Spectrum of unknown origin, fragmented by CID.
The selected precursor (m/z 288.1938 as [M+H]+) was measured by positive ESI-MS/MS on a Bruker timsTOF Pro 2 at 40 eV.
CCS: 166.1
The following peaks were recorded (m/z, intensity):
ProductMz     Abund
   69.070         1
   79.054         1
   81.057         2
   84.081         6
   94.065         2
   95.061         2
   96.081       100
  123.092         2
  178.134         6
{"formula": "C14H21N7", "smiles": "Cc1cnn(CC2CCCN2Cc2nnnn2C2CC2)c1"}
